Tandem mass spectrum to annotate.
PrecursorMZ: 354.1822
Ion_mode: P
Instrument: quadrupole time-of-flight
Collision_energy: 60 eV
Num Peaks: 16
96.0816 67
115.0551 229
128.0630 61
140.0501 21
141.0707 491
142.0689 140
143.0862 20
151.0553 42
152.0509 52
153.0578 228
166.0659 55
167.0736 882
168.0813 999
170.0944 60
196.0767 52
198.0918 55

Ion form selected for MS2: [M+H]+. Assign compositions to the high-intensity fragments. 168.0813 C12H10N+, 167.0736 C12H9N+, 166.0659 C12H8N+, 153.0578 C11H7N+, 96.0816 C6H10N+. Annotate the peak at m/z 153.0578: C11H7N+. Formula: C20H23N3O3. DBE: 11. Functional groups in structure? amide; alcohol; benzene ring; pyridine; piperidine. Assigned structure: C1N(C(=O)c2cncc(-c3ccc(C)cc3)c2)CCCC1(O)CC(N)=O.
